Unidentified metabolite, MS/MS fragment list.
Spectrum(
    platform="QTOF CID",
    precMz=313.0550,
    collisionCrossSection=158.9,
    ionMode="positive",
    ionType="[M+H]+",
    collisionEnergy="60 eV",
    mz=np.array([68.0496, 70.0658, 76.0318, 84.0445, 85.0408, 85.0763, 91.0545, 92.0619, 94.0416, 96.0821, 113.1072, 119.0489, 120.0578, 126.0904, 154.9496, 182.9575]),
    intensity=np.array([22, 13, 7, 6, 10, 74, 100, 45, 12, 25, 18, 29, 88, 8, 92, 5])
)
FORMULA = C13H17BrN2O2
SMILES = CC(Oc1ccccc1Br)C(=O)N1CCC(N)C1
